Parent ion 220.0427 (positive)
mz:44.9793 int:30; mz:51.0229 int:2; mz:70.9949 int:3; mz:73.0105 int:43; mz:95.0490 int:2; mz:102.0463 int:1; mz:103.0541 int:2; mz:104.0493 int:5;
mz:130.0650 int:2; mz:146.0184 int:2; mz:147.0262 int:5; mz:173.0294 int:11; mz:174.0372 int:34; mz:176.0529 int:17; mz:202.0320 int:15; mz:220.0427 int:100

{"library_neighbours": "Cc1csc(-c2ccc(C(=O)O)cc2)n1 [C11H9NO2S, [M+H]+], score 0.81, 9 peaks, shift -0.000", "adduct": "[M+H]+", "formula": "C11H9NO2S", "fragments": "202.0320 C11H8NOS+; 176.0529 C10H10NS+; 174.0372 C10H8NS+", "neutral_losses": "H2O (water) to 202.0320; CO2 (carbon dioxide) to 176.0529; CH2O2 (formic acid (or H2O + CO)) to 174.0372", "smiles": "OC(=O)c1cccc(-c2ncc(C)s2)c1", "instrument": "Orbitrap ID-X, MSn scans merged into one pseudo-MS2", "collision_energy": "merged NCE 20/40/45/60"}
